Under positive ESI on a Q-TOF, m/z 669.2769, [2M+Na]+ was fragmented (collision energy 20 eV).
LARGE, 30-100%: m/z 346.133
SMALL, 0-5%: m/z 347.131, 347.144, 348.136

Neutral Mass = 323.1434
Formula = C19H18FN3O
